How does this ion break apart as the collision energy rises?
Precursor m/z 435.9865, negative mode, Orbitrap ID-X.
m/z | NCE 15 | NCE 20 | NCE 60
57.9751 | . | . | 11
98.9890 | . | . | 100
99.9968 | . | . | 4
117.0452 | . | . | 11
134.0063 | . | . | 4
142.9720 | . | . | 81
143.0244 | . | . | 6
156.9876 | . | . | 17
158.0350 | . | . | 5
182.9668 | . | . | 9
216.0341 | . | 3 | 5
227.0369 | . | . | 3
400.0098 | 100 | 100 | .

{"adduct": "[M+Cl]-", "formula": "C17H12ClN5OS2", "smiles": "O=C(CSc1ccc(Cl)cc1)Nc1ccc(-c2nn3cnnc3s2)cc1", "name": "2-[(4-chlorophenyl)sulfanyl]-N-(4-[1,2,4]triazolo[3,4-b][1,3,4]thiadiazol-6-ylphenyl)acetamide"}
